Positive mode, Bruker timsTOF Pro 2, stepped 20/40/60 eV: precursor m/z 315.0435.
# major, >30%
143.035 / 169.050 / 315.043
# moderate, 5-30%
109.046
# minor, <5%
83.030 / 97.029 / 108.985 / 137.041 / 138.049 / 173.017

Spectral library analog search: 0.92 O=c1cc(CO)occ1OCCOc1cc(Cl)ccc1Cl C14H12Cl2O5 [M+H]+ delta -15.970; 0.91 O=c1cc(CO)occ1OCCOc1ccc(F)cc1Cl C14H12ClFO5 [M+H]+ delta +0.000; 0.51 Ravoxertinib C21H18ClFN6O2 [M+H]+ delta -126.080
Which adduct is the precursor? [M+H]+
Elemental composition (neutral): C14H12ClFO5
What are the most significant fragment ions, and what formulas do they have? 173.017 C8H7ClFO+; 109.046 C7H6F+; 83.030 C5H4F+
What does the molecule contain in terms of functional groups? alcohol; benzene ring; aryl fluoride; aryl chloride
SMILES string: O=c1cc(CO)occ1OCCOc1ccc(Cl)c(F)c1
Substance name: 5-[2-(4-chloro-3-fluorophenoxy)ethoxy]-2-(hydroxymethyl)-4H-pyran-4-one
